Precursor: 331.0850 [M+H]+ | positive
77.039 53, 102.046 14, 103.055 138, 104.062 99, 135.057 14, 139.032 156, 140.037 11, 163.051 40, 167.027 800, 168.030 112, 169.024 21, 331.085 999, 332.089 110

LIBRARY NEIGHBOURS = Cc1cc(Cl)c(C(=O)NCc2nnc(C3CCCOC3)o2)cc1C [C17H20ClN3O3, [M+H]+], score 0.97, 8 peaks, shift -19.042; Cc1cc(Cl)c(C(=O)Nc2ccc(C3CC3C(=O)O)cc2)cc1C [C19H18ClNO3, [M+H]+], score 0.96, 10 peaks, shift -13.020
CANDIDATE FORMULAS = C17H15ClN2O3 (+1.8 ppm), C16H20Cl2O3 (-3.7 ppm), C11H16ClN6O2P (+5.0 ppm), C20H11FN2O2 (-8.3 ppm), C14H16ClF5O (-9.9 ppm); 85 CHNOPSFCl formulas within 10 ppm
FORMULA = C17H15ClN2O3
FRAGMENTS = 167.027 C9H8ClO+, 139.032 C8H8Cl+, 103.055 C8H7+
SMILES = Cc1cc(Cl)c(C(=O)Nc2ccc3c(c2)OCC(=O)N3)cc1C
INSTRUMENT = Bruker timsTOF Pro 2
COLLISION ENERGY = 20/40/60 eV combined
CCS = 179.3
